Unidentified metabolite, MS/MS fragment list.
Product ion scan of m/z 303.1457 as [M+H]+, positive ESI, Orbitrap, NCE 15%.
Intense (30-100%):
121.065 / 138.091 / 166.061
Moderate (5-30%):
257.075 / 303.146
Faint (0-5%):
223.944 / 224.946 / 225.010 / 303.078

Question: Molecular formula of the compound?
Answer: C15H18N4O3
Question: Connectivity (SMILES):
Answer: COc1ccccc1CNC(=O)Cn1c(N)nc(C)cc1=O
Question: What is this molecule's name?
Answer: 2-(2-AMINO-4-METHYL-6-OXO-1,6-DIHYDROPYRIMIDIN-1-YL)-N-[(2-METHOXYPHENYL)METHYL]ACETAMIDE
